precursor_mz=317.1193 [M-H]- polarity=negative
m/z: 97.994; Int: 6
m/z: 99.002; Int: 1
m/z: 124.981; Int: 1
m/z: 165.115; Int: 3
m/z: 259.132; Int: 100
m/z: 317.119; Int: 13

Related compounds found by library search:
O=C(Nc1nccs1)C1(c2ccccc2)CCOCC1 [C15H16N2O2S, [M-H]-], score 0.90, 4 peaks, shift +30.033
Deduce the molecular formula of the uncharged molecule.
C14H18N6OS
Interpreted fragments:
165.115 C8H13N4-, 97.994 C3H2N2S-
Connectivity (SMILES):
O=C(Nc1nccs1)N1CCC(c2nnc3n2CCC3)CC1
Instrument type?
Bruker timsTOF Pro 2
Energy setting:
40 eV
Collision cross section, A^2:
172.9
